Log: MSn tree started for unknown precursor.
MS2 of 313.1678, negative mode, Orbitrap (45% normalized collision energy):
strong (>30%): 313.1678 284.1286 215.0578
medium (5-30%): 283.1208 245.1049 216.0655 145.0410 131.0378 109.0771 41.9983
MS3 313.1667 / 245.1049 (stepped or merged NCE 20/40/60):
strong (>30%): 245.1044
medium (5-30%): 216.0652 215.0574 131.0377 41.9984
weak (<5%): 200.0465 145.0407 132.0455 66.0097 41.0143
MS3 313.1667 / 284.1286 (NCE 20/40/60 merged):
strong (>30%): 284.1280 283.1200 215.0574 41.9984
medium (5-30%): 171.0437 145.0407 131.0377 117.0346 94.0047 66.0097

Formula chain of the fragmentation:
C17H21N4O2-, minus C5H8 gives C12H13N4O2-
C17H21N4O2-, minus C2H5 gives C15H16N4O2-
Adduct	[M-H]-
Formula	C17H22N4O2
Smiles	CCOc1ccc(Cc2n[nH]c(NC3CCCC3)nc2=O)cc1
